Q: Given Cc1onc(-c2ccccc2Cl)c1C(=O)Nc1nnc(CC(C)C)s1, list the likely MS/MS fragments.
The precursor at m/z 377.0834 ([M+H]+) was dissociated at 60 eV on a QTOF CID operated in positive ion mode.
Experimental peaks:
# major
150.0110 178.0061
# moderate
110.9999 115.0201 123.0001 158.0749
# minor
74.0059 75.0010 75.0225 99.0000 114.0342 116.0533 142.0074 184.0544
CCS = 187.9
